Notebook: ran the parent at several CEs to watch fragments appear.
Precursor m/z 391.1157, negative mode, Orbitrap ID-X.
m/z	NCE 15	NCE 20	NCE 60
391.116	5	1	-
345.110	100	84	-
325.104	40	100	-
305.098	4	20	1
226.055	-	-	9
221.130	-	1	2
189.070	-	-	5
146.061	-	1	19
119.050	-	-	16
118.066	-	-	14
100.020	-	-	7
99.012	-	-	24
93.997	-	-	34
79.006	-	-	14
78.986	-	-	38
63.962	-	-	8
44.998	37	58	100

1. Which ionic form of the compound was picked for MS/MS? [M+HCOO]-
2. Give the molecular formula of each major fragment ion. 345.110 C12H20F3N2O4S-, 325.104 C12H19F2N2O4S-, 305.098 C12H18FN2O4S-, 93.997 CH4NO2S-, 79.006 C4HNO-, 78.986 CH3O2S-
3. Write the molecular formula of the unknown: C12H21F3N2O4S
4. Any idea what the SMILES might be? O=S(C)(=O)N1CCC(CNC(=O)CCC(F)(F)F)(OC)CC1
